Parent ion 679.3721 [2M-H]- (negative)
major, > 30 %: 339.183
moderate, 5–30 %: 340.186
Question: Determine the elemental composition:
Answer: C19H24N4O2
Question: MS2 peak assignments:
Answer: 339.183 C19H23N4O2-
Question: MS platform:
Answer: Bruker timsTOF Pro 2
Question: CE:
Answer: 20/40/60 eV combined
Question: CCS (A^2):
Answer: 257.5
